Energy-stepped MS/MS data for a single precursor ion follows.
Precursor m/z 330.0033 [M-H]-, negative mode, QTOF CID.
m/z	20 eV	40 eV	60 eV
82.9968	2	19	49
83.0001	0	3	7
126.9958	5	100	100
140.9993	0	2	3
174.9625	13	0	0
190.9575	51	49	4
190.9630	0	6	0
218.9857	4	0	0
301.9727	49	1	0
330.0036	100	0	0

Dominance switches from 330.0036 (C13H13ClNO3S2-) to 126.9958 (C6H4ClO-) across the collision energy range.
- Molecular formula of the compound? C13H14ClNO3S2
- SMILES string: CCOc1ccc(Cl)cc1S(=O)(=O)NCc1cccs1
- Putative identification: 5-chloro-2-ethoxy-N-[(thiophen-2-yl)methyl]benzene-1-sulfonamide
